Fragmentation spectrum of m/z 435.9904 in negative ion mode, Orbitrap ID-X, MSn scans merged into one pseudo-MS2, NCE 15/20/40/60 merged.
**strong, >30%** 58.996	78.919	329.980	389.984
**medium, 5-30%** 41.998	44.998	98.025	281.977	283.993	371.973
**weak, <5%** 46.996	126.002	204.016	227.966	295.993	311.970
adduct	[M+HCOO]-
formula	C14H18BrNO3S2
fragments	389.984 C14H17BrNO3S2-, 371.973 C14H15BrNO2S2-, 329.980 C12H13BrNO3S-, 283.993 C11H11BrNO3-, 98.025 C4H4NO2-, 78.919 Br-, 58.996 C2H3S-, 41.998 CNO-
neutral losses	CH2O2 (formic acid from the adduct) to 389.984
diagnostic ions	78.919 = bromide, 41.998 = cyanate
groups	amide, alcohol, methoxy, thioether, benzene ring, aryl bromide
smiles	COc1ccc(Br)c(C(=O)NCC2(O)CSCCSC2)c1
